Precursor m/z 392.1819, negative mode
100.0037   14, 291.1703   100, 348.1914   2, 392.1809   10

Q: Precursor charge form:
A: [M-H]-
Q: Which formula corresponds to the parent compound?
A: C19H27N3O6
Q: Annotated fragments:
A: 291.1703 C16H23N2O3-, 100.0037 C3H2NO3-
Q: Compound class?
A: Carboxylic acids and derivatives / Amino acids, peptides, and analogues
Q: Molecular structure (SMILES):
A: O=C(O)CNC(=O)C1C(=O)N(C2CCCCC2)C(=O)N(C2CCCCC2)C1=O
Q: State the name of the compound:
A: Daprodustat
Q: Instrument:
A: Orbitrap ID-X
Q: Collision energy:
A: 20% (normalized)
